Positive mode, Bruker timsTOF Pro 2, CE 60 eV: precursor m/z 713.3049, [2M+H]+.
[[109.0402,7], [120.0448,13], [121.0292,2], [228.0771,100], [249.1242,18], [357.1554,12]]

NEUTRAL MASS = 356.1485
FORMULA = C18H20N4O4
SMILES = c1(NC(=O)c2cc(C)[nH]n2)ccc(C(=O)N2CCC(C(=O)O)CC2)cc1
